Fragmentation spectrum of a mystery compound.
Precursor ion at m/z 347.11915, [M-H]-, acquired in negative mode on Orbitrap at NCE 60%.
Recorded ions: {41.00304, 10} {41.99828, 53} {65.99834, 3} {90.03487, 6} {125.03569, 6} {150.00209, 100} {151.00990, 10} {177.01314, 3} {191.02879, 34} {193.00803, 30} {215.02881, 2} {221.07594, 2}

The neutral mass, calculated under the [M-H]- assumption, is 347.11915 + 1.0073 = 348.1264 Da.
Formula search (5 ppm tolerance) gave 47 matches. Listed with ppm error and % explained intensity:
C13H21FN4O4S -0.9 ppm, 99%
C10H19F3N4O6 +2.2 ppm, 90%
C16H20N4O3S +2.3 ppm, 100%
C14H25N2O4PS -2.4 ppm, 99%
C15H25ClN2O3S -2.9 ppm, 74%
Top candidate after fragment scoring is C16H20N4O3S at +2.3 ppm with RDBE 9.
My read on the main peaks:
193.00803 C8H5N2O2S-, loss of C8H14N2O
191.02879 C9H7N2OS-, loss of C7H12N2O2
151.00990 C7H5NOS-, loss of C9H14N3O2
150.00209 C7H4NOS-, loss of C9H15N3O2
125.03569 C5H5N2O2-, loss of C11H14N2OS
41.99828 CNO-, loss of C15H19N3O2S; cyanate
Proposed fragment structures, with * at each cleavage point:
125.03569 *NC(=O)c1cc(C)on1
Assigned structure C1c2sc(NC(=O)c3cc(C)on3)c(C(N)=O)c2CCN1C(C)C; molecular formula C16H20N4O3S.
